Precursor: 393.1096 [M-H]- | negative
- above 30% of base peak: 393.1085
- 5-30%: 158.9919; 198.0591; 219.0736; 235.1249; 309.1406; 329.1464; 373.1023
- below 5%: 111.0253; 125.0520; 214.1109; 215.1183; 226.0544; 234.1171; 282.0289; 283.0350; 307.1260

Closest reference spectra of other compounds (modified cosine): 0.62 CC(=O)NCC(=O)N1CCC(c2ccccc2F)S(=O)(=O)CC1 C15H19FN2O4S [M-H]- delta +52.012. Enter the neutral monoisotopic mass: 394.1163. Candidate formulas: C19H20F2N2O3S (+1.5 ppm), C24H23ClOS (+2.7 ppm), C22H19FN2O2S (+4.4 ppm), C13H25ClF2N2O5S (+7.1 ppm); 180 CHNOPSFCl formulas within 10 ppm. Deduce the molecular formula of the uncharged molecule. C19H20F2N2O3S. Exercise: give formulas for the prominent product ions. 373.1023 C19H18FN2O3S-, 235.1249 C13H16FN2O-, 234.1171 C13H15FN2O-, 215.1183 C13H15N2O-, 158.9919 C6H4FO2S-. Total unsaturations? 10. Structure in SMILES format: O=C(Nc1cc(NS(=O)(=O)c2cccc(F)c2)ccc1F)C1CCCCC1. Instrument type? Bruker timsTOF Pro 2. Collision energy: 40 eV. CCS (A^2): 186.2.
